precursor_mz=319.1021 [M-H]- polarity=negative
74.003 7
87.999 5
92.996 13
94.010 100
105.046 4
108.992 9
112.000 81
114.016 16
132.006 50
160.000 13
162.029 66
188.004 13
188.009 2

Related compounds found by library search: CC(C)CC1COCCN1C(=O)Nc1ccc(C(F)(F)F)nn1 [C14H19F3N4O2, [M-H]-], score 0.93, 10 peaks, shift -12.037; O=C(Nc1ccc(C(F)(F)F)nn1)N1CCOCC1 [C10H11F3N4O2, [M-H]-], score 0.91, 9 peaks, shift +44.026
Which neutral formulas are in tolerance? C12H15F3N4O3 (-0.8 ppm), C14H18F2O6 (+7.0 ppm), C10H21FO10 (-7.8 ppm); 61 CHNOPSFCl formulas within 10 ppm
Molecular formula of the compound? C12H15F3N4O3
Can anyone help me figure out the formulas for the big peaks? 162.029 C5H3F3N3-; 132.006 C5HF3N-; 114.016 C5H2F2N-; 112.000 C5F2N-
Identify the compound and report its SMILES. COCC1CN(C(=O)Nc2ccc(C(F)(F)F)nn2)CCO1
Instrument: Bruker timsTOF Pro 2
CE: 60 eV
Collision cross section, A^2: 171.8
